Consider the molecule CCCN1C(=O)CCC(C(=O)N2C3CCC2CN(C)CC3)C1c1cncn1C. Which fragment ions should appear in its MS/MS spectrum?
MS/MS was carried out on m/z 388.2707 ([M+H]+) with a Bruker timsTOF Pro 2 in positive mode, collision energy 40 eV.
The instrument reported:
+++ (> 30 %): 248.140 [C13H18N3O2+], 189.067 [C10H9N2O2+], 163.087 [C9H11N2O+], 139.087 [C7H11N2O+], 191.082 [C10H11N2O2+], 141.139 [C8H17N2+], 161.071 [C9H9N2O+], 167.119 [C9H15N2O+], 147.055 [C8H7N2O+] | ++ (5–30 %): 220.145 [C12H18N3O+], 206.129 [C11H16N3O+], 329.197 [C18H25N4O2+], 188.082 [C10H10N3O+], 95.061 [C5H7N2+], 206.093 [C10H12N3O2+], 135.092 [C8H11N2+], 250.154 [C13H20N3O2+], 121.076 [C7H9N2+], 166.086 [C9H12NO2+]
CCS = 191.3
